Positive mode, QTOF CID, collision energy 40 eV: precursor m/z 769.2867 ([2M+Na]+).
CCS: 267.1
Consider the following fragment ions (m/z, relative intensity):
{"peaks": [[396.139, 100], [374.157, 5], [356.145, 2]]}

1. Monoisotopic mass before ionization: 373.1489
2. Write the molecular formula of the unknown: C21H21F2NO3
